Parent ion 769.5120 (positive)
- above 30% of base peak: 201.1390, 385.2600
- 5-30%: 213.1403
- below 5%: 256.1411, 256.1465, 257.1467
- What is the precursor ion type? [2M+H]+
- What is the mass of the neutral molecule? 384.2525
- Formula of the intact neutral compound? C22H32N4O2
- Top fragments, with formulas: 385.2600 C22H33N4O2+, 256.1465 C15H18N3O+, 201.1390 C13H17N2+
- Index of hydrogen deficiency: 9
- Detected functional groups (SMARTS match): alcohol; urea; benzene ring; pyrrolidine; pyrazole
- Name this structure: N-[(3,5-diethyl-1-phenyl-1H-pyrazol-4-yl)methyl]-3-(hydroxymethyl)-3,4-dimethylpyrrolidine-1-carboxamide
- What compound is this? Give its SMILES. CCc1nn(-c2ccccc2)c(CC)c1CNC(=O)N1CC(C)C(C)(CO)C1
- MS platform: Bruker timsTOF Pro 2
- Energy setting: stepped 20/40/60 eV
- Collision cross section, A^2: 285.3
